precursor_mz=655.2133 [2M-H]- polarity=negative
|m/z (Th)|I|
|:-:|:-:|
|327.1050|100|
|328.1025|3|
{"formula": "C15H16N6OS", "precursor_ion": "C30H31N12O2S2-", "fragments": "327.1050 C15H15N6OS-", "instrument": "Bruker timsTOF Pro 2", "collision_energy": "20 eV", "ccs": "257.5"}
